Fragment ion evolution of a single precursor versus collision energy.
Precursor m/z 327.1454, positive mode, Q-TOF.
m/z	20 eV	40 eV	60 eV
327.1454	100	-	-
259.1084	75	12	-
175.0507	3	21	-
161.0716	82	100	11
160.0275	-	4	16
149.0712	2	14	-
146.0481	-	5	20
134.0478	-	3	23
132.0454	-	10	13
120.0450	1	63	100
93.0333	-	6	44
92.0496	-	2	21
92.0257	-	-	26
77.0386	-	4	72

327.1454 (C17H19N4O3+) rules the low-energy spectrum, and 120.0450 (C7H6NO+) rules the high-energy one.
What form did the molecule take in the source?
[M+H]+
Which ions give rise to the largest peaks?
259.1084 C14H15N2O3+, 175.0507 C9H7N2O2+, 161.0716 C9H9N2O+, 160.0275 C8H4N2O2+, 149.0712 C8H9N2O+, 146.0481 C8H6N2O+, 134.0478 C7H6N2O+, 132.0454 C8H6NO+
Empirical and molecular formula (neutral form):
C17H18N4O3
Inferred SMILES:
COc1ccccc1-c1noc(C2OCCC2Cn2ccnc2)n1
Name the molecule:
5-[(2S,3S)-3-[(1H-imidazol-1-yl)methyl]oxolan-2-yl]-3-(2-methoxyphenyl)-1,2,4-oxadiazole
